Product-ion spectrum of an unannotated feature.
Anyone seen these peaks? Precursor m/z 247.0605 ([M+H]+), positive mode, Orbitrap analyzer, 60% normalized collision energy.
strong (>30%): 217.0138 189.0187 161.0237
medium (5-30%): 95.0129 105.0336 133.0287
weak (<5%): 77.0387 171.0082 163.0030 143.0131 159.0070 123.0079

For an [M+H]+ ion, the uncharged species has mass 247.0605 - 1.0073 = 246.0532 Da.
Formula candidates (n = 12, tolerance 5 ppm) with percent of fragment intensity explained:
C5H12ClFN4O4 +0.5 ppm, 85%
C9H6F4N4 +1.5 ppm, 39%
C13H10O5 +1.6 ppm, 100%
C11H12F2O2S +2.5 ppm, 99%
Scoring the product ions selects C13H10O5 (mass error +1.6 ppm, RDBE 9).
Fragment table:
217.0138 C11H5O5+, loss of C2H6
189.0187 C10H5O4+, loss of C3H6O
77.0387 C6H5+, loss of C7H6O5; phenyl
Structural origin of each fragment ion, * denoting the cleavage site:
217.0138 *Oc1c2ccoc2c(O*)c2oc(=O)ccc12
The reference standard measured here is Isopimpinellin, C13H10O5, COc1c2ccoc2c(OC)c2oc(=O)ccc12.
Biosynthetic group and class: Shikimates and Phenylpropanoids > Coumarins
Which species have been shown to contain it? Apium graveolens, Toddalia asiatica, Ruta graveolens and 77 more
